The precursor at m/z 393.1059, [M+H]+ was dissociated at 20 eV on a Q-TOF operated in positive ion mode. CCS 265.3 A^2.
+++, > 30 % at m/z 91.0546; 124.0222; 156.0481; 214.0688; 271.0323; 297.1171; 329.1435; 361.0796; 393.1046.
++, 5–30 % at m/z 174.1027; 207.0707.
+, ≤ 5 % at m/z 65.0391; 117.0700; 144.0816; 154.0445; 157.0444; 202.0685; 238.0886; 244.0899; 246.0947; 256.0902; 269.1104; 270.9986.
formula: C17H20N4O3S2
smiles: COC(C)c1nc(CS(=O)(=O)c2nnc(C)n2Cc2ccccc2)cs1
